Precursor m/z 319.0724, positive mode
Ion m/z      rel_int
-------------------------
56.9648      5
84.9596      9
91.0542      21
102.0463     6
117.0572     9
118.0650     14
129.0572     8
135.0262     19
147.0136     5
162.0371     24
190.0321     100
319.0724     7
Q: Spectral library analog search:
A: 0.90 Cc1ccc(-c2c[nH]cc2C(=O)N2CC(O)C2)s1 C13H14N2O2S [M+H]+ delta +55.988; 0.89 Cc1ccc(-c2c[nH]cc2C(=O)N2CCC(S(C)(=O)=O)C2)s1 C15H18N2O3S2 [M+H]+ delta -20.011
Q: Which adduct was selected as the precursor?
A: [M+H]+
Q: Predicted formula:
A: C13H13F3N2O2S
Q: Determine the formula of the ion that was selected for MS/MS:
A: C13H14F3N2O2S+
Q: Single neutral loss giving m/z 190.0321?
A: C3H6F3NO
Q: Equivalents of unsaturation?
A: 7
Q: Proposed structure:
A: [nH]1cc(C(=O)NCC(O)C(F)(F)F)c(-c2ccc(C)s2)c1
Q: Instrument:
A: Orbitrap ID-X, MSn scans merged into one pseudo-MS2
Q: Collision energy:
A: merged NCE 15/20/30/40/60
